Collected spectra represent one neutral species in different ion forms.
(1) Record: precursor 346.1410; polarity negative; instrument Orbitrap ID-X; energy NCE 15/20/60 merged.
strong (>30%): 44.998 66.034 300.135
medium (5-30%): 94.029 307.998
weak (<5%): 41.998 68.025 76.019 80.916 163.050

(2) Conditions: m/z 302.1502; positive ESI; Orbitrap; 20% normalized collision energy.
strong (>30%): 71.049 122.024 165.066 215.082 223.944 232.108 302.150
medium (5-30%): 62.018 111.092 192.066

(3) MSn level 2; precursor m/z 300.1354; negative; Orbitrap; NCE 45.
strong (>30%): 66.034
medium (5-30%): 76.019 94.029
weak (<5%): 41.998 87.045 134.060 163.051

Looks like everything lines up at 301.1428 from 346.1410 as [M+HCOO]-, 301.1429 from 302.1502 as [M+H]+, 301.1427 from 300.1354 as [M-H]- neutral.
{"formula": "C16H19N3O3", "fragments": "from the [M+H]+ precursor, 232.108 C12H14N3O2+, 215.082 C12H11N2O2+, 165.066 C8H9N2O2+, 122.024 C6H4NO2+, 71.049 C4H7O+", "name": "N-(2-(1H-pyrrol-1-yl)ethyl)-6-((tetrahydrofuran-3-yl)oxy)nicotinamide", "smiles": "O=C(NCCn1cccc1)c1ccc(OC2CCOC2)nc1"}
